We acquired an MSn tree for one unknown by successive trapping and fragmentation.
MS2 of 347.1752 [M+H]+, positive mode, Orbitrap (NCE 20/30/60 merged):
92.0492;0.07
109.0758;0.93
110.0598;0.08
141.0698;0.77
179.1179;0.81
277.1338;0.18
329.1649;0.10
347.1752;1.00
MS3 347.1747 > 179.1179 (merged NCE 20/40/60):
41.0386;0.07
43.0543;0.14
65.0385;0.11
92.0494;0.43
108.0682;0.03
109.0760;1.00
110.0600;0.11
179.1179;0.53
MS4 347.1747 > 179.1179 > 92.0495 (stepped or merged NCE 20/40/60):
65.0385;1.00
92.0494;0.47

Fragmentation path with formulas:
C22H23N2O2+ -(C12H8O)-> C10H15N2O+ -(C4H9NO)-> C6H6N+
Identify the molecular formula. C22H22N2O2
Can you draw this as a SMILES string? CC(C)C(=O)Nc1cccc(NC(=O)Cc2cccc3ccccc23)c1
